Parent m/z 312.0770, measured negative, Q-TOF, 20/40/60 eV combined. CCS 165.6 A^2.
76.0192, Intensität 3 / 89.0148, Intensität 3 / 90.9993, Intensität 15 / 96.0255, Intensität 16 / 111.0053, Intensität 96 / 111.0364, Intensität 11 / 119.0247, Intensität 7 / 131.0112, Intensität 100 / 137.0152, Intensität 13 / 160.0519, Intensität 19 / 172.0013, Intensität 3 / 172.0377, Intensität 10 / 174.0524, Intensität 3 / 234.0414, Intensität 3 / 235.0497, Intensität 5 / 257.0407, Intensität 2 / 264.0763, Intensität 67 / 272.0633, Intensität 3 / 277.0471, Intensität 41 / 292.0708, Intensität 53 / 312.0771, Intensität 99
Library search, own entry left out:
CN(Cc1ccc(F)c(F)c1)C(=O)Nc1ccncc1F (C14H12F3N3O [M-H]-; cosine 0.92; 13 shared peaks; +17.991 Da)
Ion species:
[M-H]-
Formula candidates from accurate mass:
C11H21ClNO5P (-1.0 ppm), C14H11F4N3O (+1.4 ppm), C12H8FN9O (+2.2 ppm), C13H22Cl2FNS (+2.8 ppm), C12H16FN5S2 (+3.7 ppm); 54 CHNOPSFCl formulas within 10 ppm
Formula:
C14H11F4N3O
Annotated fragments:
292.0708 C14H9F3N3O-; 277.0471 C13H6F3N3O-; 160.0519 C8H6N3O-; 131.0112 C6H2F3-; 111.0053 C6HF2-
Which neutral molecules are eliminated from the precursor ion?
FH (hydrogen fluoride) to 292.0708
Groups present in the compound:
urea; benzene ring; pyridine; aryl fluoride
In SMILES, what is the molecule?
CN(Cc1cc(F)c(F)c(F)c1)C(=O)Nc1ccncc1F
